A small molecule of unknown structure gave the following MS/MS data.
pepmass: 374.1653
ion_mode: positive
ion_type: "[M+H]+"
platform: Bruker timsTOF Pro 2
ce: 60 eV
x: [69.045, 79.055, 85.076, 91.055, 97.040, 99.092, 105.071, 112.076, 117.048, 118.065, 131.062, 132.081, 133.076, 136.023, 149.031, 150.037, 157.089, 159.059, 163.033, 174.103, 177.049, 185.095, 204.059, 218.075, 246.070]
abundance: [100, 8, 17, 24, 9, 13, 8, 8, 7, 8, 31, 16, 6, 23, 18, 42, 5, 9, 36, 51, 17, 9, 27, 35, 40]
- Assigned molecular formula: C18H23N5O2S
- Identify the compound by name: 1-(4-acetylpiperazin-1-yl)-2-{[5-methyl-4-(4-methylphenyl)-4H-1,2,4-triazol-3-yl]sulfanyl}ethan-1-one
- Best-matching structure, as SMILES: CC(=O)N1CCN(C(=O)CSc2nnc(C)n2-c2ccc(C)cc2)CC1
